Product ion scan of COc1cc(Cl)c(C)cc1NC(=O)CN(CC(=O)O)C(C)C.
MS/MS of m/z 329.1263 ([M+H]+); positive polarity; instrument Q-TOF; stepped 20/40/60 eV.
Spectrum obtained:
130.0865/100.0% <C6H12NO2+>,88.0394/31.9% <C3H6NO2+>,172.0525/16.0% <C8H11ClNO+>,157.0291/11.8% <C10H5O2+>,329.1258/9.7% <C15H22ClN2O4+>,184.0527/6.0% <C9H11ClNO+>,283.1211/3.7% <C14H20ClN2O2+>,169.0289/2.7%,287.0797/2.5% <C12H16ClN2O4+>,122.0600/2.3% <C7H8NO+>.
CCS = 178.3
